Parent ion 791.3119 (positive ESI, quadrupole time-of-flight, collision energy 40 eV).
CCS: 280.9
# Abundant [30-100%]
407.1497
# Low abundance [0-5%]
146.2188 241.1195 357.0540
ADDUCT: [2M+Na]+
FORMULA: C20H24N4O2S
PRECURSOR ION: C40H48N8NaO4S2+
